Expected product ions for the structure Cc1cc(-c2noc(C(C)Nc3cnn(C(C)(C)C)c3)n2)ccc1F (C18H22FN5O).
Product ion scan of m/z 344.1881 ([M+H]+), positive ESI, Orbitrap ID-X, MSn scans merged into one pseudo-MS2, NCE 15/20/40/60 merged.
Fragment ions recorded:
# Ion m/z,rel. int. (%)
42.0338,4.8
56.0494,8.8
69.0446,4.5
81.0445,7.2
83.0602,34.5
109.0447,7.7
110.0711,100.0
149.0508,5.0
166.1339,56.5
177.0458,8.3
288.1257,73.3
344.1881,11.2
